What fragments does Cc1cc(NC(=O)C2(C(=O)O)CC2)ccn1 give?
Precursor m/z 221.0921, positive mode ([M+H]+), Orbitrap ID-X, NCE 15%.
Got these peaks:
**s over 30%** 221.092
**m 5 to 30%** 135.055, 203.081
